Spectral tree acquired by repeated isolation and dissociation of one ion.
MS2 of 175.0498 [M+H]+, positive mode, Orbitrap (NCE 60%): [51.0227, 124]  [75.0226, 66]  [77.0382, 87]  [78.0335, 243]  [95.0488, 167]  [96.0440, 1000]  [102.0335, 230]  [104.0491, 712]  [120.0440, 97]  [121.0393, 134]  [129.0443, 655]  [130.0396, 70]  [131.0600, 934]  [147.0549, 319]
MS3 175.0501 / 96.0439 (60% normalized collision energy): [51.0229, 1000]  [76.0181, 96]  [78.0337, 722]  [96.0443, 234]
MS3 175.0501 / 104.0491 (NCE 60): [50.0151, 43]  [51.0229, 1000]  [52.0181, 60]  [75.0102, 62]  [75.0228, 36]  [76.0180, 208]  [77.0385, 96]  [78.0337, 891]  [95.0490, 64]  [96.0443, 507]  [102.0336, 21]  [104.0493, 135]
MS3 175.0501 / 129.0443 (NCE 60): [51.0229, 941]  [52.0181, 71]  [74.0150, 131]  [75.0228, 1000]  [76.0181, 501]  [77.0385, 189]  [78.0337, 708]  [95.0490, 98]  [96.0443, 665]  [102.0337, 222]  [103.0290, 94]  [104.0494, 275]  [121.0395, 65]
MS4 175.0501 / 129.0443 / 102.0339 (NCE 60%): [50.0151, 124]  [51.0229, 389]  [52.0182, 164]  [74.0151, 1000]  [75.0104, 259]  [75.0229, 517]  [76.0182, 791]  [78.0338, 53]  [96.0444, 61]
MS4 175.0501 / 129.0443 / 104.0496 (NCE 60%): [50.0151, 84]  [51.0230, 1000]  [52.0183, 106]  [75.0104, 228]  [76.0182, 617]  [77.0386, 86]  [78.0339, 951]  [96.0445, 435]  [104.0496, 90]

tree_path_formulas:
C9H7N2O2+, minus CH2O2 gives C8H5N2+, minus CHN gives C7H4N+
- What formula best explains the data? C9H6N2O2
- Elucidated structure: O=C(O)c1ccc2cnccc2n1
